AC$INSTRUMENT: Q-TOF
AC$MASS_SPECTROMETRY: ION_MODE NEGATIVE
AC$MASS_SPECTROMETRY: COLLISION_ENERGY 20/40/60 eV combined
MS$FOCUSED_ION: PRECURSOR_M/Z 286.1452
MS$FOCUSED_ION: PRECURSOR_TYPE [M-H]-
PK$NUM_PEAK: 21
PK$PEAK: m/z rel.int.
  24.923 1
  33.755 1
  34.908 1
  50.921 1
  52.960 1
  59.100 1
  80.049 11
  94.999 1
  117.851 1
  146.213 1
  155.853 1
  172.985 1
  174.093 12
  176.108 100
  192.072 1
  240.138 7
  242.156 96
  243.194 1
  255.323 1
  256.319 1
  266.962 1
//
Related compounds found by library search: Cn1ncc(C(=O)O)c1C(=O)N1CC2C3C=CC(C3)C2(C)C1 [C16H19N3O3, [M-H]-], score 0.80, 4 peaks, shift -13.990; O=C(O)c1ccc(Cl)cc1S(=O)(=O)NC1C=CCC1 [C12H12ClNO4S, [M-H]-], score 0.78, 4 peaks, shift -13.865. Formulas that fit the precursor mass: C9H23ClFN5O2 (+0.2 ppm), C17H21NO3 (+1.2 ppm), C11H22N5O2P (+4.8 ppm); 16 CHNOPSFCl formulas within 10 ppm. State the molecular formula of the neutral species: C17H21NO3. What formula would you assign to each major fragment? 242.156 C16H20NO-, 176.108 C11H14NO-, 174.093 C11H12NO-. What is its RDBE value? 8. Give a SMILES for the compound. CC12CN(C(=O)C3(C(=O)O)CC=CC3)CC1C1C=CC2C1.
